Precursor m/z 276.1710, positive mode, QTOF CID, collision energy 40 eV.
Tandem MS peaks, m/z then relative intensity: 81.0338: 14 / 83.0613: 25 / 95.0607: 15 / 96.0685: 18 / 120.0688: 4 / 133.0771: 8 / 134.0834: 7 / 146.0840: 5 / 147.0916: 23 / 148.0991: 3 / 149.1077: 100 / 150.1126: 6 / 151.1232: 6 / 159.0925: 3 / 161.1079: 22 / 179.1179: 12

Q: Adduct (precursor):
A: [M+H]+
Q: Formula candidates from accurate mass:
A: C15H21N3O2 (+1.3 ppm), C10H21F4N3O (+6.0 ppm), C8H18FN9O (+6.9 ppm); 8 CHNOPSFCl formulas within 10 ppm
Q: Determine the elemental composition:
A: C15H21N3O2
Q: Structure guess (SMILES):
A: Cn1ccnc1C(NCc1ccco1)C1CCOCC1
Q: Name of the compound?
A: [(furan-2-yl)methyl][(1-methyl-1H-imidazol-2-yl)(oxan-4-yl)methyl]amine
